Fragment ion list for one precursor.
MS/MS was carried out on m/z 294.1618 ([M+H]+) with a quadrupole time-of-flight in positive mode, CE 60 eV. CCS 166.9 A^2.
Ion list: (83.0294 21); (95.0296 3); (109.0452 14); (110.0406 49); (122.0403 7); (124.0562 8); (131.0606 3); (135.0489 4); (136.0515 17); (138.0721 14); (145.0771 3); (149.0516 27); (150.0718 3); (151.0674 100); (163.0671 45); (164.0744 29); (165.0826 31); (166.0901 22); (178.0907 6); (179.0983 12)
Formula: C15H20FN3O2
Groups: amide; aniline nitrogen; benzene ring; morpholine; aryl fluoride
Smiles: CN1CCN(CC(=O)N2CCOCC2)c2cc(F)ccc21
